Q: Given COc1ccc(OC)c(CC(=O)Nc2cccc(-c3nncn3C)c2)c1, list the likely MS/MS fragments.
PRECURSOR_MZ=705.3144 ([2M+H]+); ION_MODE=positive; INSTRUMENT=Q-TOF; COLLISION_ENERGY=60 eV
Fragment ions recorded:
353.161   100 / 201.077   9 / 176.097   2 / 175.099   32 / 151.076   7
CCS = 254.9
